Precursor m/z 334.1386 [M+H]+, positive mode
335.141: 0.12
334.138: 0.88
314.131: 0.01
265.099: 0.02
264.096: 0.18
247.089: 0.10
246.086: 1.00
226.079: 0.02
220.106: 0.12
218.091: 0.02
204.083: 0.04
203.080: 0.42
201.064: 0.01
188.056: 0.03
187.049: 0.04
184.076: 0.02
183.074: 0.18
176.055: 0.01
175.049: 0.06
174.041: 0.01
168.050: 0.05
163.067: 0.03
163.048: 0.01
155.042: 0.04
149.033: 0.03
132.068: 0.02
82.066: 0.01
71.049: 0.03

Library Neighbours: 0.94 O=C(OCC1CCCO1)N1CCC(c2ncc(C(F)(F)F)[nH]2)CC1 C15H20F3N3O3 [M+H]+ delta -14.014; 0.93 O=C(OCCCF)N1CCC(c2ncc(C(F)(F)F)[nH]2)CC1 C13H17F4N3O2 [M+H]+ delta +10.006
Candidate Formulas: C10H24ClN3O7 (+3.1 ppm), C14H18F3N3O3 (+3.9 ppm), C20H19N3S (+4.1 ppm), C11H23Cl2F2N5 (+4.4 ppm); 53 CHNOPSFCl formulas within 10 ppm
Formula: C14H18F3N3O3
Smiles: c1(C(F)(F)F)cnc(C2CCN(C(=O)OC3CCOC3)CC2)[nH]1
Instrument: Bruker timsTOF Pro 2
Collision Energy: stepped 20/40/60 eV
